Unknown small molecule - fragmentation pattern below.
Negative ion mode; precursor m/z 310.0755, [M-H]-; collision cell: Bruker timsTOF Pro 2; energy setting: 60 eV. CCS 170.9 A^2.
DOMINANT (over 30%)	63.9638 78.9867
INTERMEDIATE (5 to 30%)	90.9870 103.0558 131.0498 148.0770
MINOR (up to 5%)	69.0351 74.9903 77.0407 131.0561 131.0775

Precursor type [M-H]-; M(neutral) = 310.0755 + 1.0073 = 311.0828 Da.
Exam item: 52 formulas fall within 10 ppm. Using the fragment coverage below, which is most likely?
C14H17NO5S +0.1 ppm, 100%
C12H19F2NO2S2 +0.8 ppm, 97%
C8H18N5O4PS +3.4 ppm, 100%
C12H14FN5O2S -7.9 ppm, 100%
C12H16F3NO3S +8.0 ppm, 100%
Tied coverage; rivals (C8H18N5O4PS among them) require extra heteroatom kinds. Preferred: C14H17NO5S, +0.1 ppm, RDBE 7.
Candidate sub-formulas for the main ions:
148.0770 C9H10NO-, loss of C5H6O4S
103.0558 C8H7-, loss of C6H9NO5S
90.9870 C2H3O2S-, loss of C12H13NO3
78.9867 CH3O2S-, loss of C13H13NO3
63.9638 O2S-, loss of C14H16NO3
Final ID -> O=C(CCc1ccc(C(=O)O)cc1)NC1CCS(=O)(=O)C1 | C14H17NO5S
